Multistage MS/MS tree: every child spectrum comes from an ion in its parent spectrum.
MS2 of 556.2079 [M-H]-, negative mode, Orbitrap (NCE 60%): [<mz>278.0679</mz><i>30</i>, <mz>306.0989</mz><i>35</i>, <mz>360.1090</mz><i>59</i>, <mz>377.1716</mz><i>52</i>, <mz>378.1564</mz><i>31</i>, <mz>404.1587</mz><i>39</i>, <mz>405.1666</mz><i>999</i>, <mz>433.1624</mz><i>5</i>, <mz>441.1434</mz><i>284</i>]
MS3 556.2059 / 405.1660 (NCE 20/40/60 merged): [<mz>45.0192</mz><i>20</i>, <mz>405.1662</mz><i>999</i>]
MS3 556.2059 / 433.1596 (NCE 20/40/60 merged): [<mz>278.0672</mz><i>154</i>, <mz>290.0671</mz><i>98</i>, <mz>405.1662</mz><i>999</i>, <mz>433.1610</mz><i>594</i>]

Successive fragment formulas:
C26H31ClN7O5-, minus C4H10ClNO gives C22H21N6O4-
Question: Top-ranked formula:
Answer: C26H32ClN7O5
Question: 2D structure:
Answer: CNC(=O)COc1cc2cc(Nc3nc(N4CCC(C(=O)N(C)C)CC4)ncc3Cl)cc(OC)c2n(C)c1=O
